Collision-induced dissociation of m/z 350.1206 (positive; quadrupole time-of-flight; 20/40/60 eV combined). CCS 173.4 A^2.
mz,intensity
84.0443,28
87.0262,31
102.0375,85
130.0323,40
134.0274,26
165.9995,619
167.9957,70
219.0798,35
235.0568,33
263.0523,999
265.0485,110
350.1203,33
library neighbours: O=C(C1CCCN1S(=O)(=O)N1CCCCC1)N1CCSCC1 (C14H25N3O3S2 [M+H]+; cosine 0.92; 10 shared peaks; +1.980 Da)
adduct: [M+H]+
neutral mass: 349.1130
formula: C13H23N3O4S2
smiles: C1CN(C(=O)C2CCCN2S(=O)(=O)N2CCOCC2)CCS1
